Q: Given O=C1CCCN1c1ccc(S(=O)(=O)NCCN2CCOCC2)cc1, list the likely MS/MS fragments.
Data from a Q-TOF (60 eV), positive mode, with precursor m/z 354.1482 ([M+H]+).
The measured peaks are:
mass_to_charge <- c(160.076, 100.076, 114.092, 132.045, 117.058, 104.050, 176.071, 70.066, 115.054, 132.081, 105.070, 84.082)
intensity <- c(1.00, 0.52, 0.31, 0.30, 0.30, 0.28, 0.27, 0.15, 0.14, 0.13, 0.11, 0.08)
annotation <- c("C10H10NO+", "C5H10NO+", "C6H12NO+", "C8H6NO+", "C8H7N+", "C7H6N+", NA, "C4H8N+", "C9H7+", "C9H10N+", NA, "C5H10N+")
Ion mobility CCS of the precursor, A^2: 186.6
